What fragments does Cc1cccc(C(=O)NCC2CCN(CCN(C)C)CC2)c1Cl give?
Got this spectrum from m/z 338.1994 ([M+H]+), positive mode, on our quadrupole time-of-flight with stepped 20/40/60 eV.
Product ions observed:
72.0814 ... 23 <C4H10N+>, 89.0391 ... 3 <C7H5+>, 124.1125 ... 11 <C8H14N+>, 125.0156 ... 27 <C7H6Cl+>, 153.0106 ... 100 <C8H6ClO+>, 250.0997 ... 5 <C14H17ClNO+>,
293.1419 ... 98 <C16H22ClN2O+>, 338.1997 ... 71 <C18H29ClN3O+>
Collision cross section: 180.3
